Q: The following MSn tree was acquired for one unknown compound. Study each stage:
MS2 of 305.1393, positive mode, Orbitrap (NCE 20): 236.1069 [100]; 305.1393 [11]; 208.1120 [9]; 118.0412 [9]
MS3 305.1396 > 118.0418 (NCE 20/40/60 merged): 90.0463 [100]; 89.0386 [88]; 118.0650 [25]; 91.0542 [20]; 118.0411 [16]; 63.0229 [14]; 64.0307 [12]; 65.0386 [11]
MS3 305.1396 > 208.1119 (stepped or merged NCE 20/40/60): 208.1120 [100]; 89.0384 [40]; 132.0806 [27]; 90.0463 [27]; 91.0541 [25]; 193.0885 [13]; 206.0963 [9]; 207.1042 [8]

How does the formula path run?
C18H17N4O+ -(C10H11N4)-> C8H6O+
C18H17N4O+ -(C3H3N3O)-> C15H14N+
{"adduct": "[M+H]+", "formula": "C18H16N4O", "smiles": "O=C(c1ccc(Cn2cncn2)cc1)N1CCc2ccccc21", "name": "1-{4-[(1H-1,2,4-TRIAZOL-1-YL)METHYL]BENZOYL}-2,3-DIHYDRO-1H-INDOLE"}
